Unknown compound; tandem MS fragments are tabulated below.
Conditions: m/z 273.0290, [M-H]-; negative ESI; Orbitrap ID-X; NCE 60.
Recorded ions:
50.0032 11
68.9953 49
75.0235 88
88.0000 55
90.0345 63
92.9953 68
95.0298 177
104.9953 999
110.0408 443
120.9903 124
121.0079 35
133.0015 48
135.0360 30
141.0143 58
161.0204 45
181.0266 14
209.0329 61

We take [M-H]-, so the intact neutral weighs 273.0290 + 1.0073 = 274.0363 Da.
Of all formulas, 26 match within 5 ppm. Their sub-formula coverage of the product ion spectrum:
C11H6F4N2O2 -1.0 ppm, 99%
C12H10F3O2P -2.8 ppm, 71%
C14H5F3N2O +3.2 ppm, 81%
Fragments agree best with C11H6F4N2O2, which has 8 rings plus double bonds and a -1.0 ppm error.
Interpreting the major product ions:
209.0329 C10H4F3N2-, loss of CHFO2
133.0015 C4F3N2-, loss of C7H5FO2
95.0298 C6H4F-, loss of C5HF3N2O2
75.0235 C6H3-, loss of C5H2F4N2O2
68.9953 CF3-, loss of C10H5FN2O2
Candidate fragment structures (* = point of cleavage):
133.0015 *c1cnn(*)c1C(F)(F)F
95.0298 *c1ccccc1F
75.0235 *c1ccccc1*
68.9953 *C(F)(F)F
These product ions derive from O=C(O)c1cnn(-c2ccccc2F)c1C(F)(F)F, molecular formula C11H6F4N2O2.
